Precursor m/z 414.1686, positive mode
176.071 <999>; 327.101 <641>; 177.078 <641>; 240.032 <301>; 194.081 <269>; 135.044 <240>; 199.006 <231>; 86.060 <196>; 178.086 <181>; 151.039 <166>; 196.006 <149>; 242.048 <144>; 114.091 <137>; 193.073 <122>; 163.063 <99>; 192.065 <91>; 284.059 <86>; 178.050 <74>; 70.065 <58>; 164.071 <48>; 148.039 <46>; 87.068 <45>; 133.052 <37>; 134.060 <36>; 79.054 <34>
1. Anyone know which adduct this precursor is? [M+H]+
2. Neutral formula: C18H27N3O6S
3. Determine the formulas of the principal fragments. 327.101 C14H19N2O5S+, 240.032 C10H10NO4S+, 199.006 C8H7O4S+, 178.086 C10H12NO2+, 177.078 C10H11NO2+, 176.071 C10H10NO2+, 135.044 C8H7O2+, 86.060 C4H8NO+
4. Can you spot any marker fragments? 135.044 = methylenedioxybenzyl or methoxybenzoyl
5. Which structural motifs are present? amide, methoxy, tertiary amine, sulfonamide, benzene ring, morpholine
6. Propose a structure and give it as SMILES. COc1ccc(S(=O)(=O)N2CCOCC2)cc1C(=O)NCCN1CCOCC1
7. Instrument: Orbitrap ID-X
8. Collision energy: 60% (normalized)
